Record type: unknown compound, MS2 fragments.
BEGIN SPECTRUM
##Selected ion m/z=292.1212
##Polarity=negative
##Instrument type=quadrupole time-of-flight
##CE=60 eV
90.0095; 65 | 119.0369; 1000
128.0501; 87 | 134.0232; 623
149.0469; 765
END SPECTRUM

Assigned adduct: [M-H]-. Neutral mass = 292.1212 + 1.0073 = 293.1285 Da.
Of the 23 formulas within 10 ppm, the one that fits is C16H15N5O (+2.8 ppm, RDBE 12).
Breaking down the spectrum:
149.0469 C6H5N4O-, loss of C10H9N
128.0501 C9H6N-, loss of C7H8N4O
119.0369 C5H3N4-, loss of C11H11NO
90.0095 C4N3-, loss of C12H14N2O
Fragment-to-structure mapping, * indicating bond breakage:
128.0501 *c1ccc2ncccc2c1
90.0095 *Nc1cncnc1*
The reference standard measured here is N-[4-(dimethylamino)pyrimidin-5-yl]quinoline-6-carboxamide, C16H15N5O, CN(C)c1ncncc1NC(=O)c1ccc2ncccc2c1.
